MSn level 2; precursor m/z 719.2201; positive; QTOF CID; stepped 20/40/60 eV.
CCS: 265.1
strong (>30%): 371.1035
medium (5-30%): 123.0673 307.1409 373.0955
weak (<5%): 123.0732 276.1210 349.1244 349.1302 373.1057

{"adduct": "[2M+Na]+", "formula": "C17H20N2O4S", "fragments": "371.1035 C17H20N2NaO4S+", "smiles": "COc1ccc(NS(=O)(=O)c2c(C)cc(NC(C)=O)cc2C)cc1"}
